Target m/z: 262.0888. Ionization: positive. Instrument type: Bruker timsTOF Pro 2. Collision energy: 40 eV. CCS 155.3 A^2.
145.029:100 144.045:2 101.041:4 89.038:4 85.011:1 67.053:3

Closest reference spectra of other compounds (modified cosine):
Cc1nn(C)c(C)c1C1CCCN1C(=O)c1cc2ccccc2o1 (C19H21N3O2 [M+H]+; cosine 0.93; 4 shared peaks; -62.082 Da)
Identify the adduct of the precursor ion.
[M+H-H2O]+
Candidate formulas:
C8H18N5O2PS (+0.7 ppm), C9H17F4NO2S (+1.7 ppm), C14H17NO3S (-3.0 ppm), C6H16ClF2N5O3 (+4.0 ppm); 26 CHNOPSFCl formulas within 10 ppm
What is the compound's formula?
C14H17NO3S
Tentative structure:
CSCC(CCO)NC(=O)c1coc2ccccc12
